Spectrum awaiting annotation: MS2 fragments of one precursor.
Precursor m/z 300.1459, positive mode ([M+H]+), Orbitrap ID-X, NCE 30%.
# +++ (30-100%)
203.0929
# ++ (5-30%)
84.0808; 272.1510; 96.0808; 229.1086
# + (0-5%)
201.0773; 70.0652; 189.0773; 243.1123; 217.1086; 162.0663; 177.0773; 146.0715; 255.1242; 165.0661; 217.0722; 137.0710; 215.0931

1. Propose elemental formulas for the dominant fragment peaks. 272.1510 C14H18N5O+; 229.1086 C12H13N4O+; 203.0929 C10H11N4O+; 96.0808 C6H10N+; 84.0808 C5H10N+
2. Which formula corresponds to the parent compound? C15H17N5O2
3. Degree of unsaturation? 10
4. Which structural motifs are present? lactam, aniline nitrogen, pyridine, piperazine
5. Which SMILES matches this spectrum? N1(c2ccc(-c3nc(C)no3)cn2)CCN(C2CC2)C(=O)C1
